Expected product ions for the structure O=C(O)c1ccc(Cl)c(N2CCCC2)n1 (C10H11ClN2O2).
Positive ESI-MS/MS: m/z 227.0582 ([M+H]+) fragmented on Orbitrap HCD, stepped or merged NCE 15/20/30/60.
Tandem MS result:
91.0541=5; 114.0105=3; 117.0573=4; 118.0527=2; 118.0651=12; 119.0729=6; 126.0105=3; 128.0495=7; 129.0573=2; 139.0058=3; 140.0136=3; 145.0761=15; 146.0838=5; 154.0417=5; 164.0262=4; 181.0527=57; 209.0479=3; 227.0582=100
